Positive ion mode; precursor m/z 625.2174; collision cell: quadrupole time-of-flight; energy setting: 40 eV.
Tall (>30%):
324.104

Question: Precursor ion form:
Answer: [2M+Na]+
Question: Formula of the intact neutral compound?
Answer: C14H20FNO3S
